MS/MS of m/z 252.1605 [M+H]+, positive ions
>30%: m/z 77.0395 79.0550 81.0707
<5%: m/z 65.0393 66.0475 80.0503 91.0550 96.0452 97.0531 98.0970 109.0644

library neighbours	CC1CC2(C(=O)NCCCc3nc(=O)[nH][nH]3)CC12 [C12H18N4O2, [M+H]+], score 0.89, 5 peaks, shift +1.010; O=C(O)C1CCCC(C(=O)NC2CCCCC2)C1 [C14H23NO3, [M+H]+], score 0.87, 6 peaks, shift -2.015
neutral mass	251.1521
formula	C14H21NO3
groups	carboxylic acid, amide
smiles	O=C(O)C(CNC(=O)C1CC2(CC2)C1)CC1CC1
name	2-(cyclopropylmethyl)-3-({spiro[2.3]hexan-5-yl}formamido)propanoic acid
instrument	Bruker timsTOF Pro 2
collision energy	60 eV
